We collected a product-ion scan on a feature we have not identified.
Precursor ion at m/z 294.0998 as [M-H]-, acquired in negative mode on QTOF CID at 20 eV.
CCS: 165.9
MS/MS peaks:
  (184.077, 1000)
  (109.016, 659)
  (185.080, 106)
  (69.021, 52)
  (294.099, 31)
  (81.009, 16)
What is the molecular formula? C15H13N5O2. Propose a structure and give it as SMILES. O=C(Cn1cnnn1)Nc1ccccc1Oc1ccccc1.
